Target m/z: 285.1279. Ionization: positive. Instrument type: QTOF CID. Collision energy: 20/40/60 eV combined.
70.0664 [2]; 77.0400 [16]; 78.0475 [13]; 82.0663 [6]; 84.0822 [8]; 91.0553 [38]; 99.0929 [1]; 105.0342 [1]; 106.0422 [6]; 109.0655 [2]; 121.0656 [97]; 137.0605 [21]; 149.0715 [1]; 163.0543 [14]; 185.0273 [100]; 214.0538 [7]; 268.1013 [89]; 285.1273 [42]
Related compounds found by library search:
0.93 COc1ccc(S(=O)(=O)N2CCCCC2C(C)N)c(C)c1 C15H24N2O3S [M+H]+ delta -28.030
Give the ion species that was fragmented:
[M+H]+
Which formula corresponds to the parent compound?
C13H20N2O3S
Output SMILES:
COc1ccc(S(=O)(=O)N2CCCC2CN)c(C)c1
